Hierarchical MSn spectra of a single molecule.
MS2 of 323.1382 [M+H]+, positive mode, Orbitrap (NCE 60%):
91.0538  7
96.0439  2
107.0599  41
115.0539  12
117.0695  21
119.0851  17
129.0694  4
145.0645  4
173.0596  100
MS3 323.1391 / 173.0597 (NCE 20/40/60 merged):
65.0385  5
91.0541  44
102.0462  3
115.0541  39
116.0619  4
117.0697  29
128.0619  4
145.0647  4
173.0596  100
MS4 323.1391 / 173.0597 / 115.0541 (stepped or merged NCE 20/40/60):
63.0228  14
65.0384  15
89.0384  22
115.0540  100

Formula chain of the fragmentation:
C19H19N2O3+, minus C8H10N2O gives C11H9O2+, minus C2H2O2 gives C9H7+
Formula: C19H18N2O3
Smiles: CC(=O)Nc1ccc(NC(=O)c2oc3ccc(C)cc3c2C)cc1
